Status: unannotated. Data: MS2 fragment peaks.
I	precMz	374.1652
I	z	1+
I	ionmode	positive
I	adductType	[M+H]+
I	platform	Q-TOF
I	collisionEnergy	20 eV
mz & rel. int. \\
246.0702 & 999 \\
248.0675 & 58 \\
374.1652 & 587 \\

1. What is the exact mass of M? 373.1572
2. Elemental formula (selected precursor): C18H24N5O2S+
3. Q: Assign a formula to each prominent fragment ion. 246.0702 C12H12N3OS+
4. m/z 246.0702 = C12H12N3OS+
5. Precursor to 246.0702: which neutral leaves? C6H12N2O
6. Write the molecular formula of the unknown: C18H23N5O2S
7. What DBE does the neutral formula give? 10
8. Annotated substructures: amide, thioether, benzene ring, piperazine
9. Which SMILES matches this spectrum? CC(=O)N1CCN(C(=O)CSc2nnc(C)n2-c2ccc(C)cc2)CC1
